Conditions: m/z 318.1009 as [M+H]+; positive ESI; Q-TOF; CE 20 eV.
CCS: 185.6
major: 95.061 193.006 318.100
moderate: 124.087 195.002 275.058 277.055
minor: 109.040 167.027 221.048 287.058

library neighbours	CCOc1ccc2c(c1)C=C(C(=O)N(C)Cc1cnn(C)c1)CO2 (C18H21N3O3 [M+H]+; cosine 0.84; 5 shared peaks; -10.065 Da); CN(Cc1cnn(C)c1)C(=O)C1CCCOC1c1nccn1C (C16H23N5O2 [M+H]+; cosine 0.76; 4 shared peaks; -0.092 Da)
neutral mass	317.0931
candidate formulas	C11H13F2N5O4 (+0.2 ppm), C16H16ClN3O2 (+1.6 ppm), C12H20N3O3PS (-8.4 ppm), C11H14ClF2N7 (-9.8 ppm); 55 CHNOPSFCl formulas within 10 ppm
formula	C16H16ClN3O2
precursor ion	C16H17ClN3O2+
fragments	193.006 C10H6ClO2+; 124.087 C6H10N3+; 95.061 C5H7N2+
smiles	CN(Cc1cnn(C)c1)C(=O)C1=Cc2cc(Cl)ccc2OC1
name	6-chloro-N-methyl-N-[(1-methyl-1H-pyrazol-4-yl)methyl]-2H-chromene-3-carboxamide
